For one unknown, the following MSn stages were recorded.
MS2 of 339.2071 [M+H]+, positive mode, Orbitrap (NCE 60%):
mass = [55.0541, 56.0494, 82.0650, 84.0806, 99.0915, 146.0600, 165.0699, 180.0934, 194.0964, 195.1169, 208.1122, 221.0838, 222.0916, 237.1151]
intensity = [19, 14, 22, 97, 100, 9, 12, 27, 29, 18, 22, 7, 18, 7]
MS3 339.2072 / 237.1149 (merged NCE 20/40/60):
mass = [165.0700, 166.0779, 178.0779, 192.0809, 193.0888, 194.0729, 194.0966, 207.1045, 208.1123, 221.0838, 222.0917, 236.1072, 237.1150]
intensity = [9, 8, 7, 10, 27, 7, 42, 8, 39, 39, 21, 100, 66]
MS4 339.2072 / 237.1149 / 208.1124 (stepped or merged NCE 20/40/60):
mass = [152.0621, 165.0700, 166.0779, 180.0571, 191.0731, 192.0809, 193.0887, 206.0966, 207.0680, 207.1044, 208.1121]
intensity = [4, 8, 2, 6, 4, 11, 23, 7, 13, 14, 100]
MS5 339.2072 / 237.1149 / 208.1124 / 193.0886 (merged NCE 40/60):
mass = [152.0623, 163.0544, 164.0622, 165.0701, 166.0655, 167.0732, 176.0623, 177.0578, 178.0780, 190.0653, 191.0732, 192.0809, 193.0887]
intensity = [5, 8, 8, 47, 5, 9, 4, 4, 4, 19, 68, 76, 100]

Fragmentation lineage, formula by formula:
C21H27N2O2+, minus C5H12NO gives C16H15NO+, minus CHO gives C15H14N+, minus CH3 gives C14H11N+
Q: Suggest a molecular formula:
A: C21H26N2O2
Q: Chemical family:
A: Benzenoids > Benzene and substituted derivatives > Diphenylmethanes
Q: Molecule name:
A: 2-hydroxy-2,2-bis(3-methylphenyl)-N-(1-piperidinyl)acetamide
Q: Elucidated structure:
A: Cc1cccc(C(O)(C(=O)NN2CCCCC2)c2cccc(C)c2)c1
